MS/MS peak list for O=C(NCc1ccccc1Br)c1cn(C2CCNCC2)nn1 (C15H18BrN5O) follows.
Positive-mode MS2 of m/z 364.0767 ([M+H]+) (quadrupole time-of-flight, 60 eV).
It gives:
(180.9651, 8)  (168.9654, 100)  (158.0614, 6)  (130.0658, 5)  (123.0912, 5)  (94.0660, 5)  (90.0473, 21)  (89.0396, 6)  (84.0823, 80)  (82.0663, 20)  (80.0505, 11)
